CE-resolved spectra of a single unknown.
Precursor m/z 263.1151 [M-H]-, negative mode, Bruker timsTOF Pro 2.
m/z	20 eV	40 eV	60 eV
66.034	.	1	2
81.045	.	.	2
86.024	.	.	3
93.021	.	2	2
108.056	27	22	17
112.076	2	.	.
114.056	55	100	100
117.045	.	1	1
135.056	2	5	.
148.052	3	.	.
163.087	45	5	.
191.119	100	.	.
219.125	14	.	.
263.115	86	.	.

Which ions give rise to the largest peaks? 219.125 C11H15N4O-, 114.056 C5H8NO2-, 108.056 C5H6N3-. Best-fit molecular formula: C12H16N4O3. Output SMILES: O=C(O)C1CCCN1C(=O)Cn1cc(C2CC2)nn1.
